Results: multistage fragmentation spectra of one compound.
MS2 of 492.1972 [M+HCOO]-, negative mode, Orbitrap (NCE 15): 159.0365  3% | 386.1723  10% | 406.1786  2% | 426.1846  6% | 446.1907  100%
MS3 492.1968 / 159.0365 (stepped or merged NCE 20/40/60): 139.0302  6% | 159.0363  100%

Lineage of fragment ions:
C22H25F3N7O3-, minus C13H21F2N5O3 gives C9H4FN2-
Formula	C21H24F3N7O
Smiles	CNc1nc(C)nc(NC2CCCC(C(=O)NCc3ccc(C#N)cc3C(F)(F)F)C2)n1
